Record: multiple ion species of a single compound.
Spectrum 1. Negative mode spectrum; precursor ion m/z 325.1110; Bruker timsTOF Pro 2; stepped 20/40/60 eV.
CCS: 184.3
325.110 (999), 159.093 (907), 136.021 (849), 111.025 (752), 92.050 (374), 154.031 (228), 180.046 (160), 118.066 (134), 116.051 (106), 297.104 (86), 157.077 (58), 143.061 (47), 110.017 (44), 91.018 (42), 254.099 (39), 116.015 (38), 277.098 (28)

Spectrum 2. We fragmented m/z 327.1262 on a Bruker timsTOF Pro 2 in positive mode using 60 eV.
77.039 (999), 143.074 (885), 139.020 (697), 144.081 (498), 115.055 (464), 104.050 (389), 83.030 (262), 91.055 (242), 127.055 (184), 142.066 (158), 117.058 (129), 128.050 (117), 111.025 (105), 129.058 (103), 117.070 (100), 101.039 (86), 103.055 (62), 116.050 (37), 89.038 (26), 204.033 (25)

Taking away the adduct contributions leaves 326.1183 from 325.1110 as [M-H]-, 326.1189 from 327.1262 as [M+H]+.
formula	C17H15FN4O2
fragments	from the [M+H]+ precursor, 142.066 C7H9FNO+, 139.020 C7H4FO2+, 128.050 C6H7FNO+, 111.025 C6H4FO+, 83.030 C5H4F+
smiles	CC(NC(=O)c1ccc(O)cc1F)c1cn(-c2ccccc2)nn1
